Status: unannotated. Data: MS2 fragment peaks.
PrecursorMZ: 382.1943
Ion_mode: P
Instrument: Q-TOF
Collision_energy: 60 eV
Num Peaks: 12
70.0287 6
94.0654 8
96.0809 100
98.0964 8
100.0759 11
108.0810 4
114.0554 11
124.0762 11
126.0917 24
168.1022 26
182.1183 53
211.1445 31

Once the [M+H]+ adduct is accounted for, M = 382.1943 - 1.0073 = 381.1870 Da.
formula_candidates=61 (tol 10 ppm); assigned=C19H25F2N3O3; error=+1.6 ppm; rdbe=8
Main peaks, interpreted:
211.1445 C11H19N2O2+, loss of C8H7F2NO
168.1022 C9H14NO2+, loss of C10H12F2N2O
126.0917 C7H12NO+, loss of C12H14F2N2O2
124.0762 C7H10NO+, loss of C12H16F2N2O2
114.0554 C5H8NO2+, loss of C14H18F2N2O
100.0759 C5H10NO+, loss of C14H16F2N2O2; methylene-morpholinium
96.0809 C6H10N+, loss of C13H16F2N2O3
Give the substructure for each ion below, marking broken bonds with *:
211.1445 *CN1CCCC(C(=O)N2CCOCC2)C1
126.0917 *CN1CCCC(C(*)=O)C1
124.0762 *CN1CCCC(C(*)=O)C1
114.0554 *C(=O)N1CCOCC1
All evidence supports C19H25F2N3O3 with the connectivity C(=O)(C1CCCN(CCC(=O)Nc2ccc(F)c(F)c2)C1)N1CCOCC1.
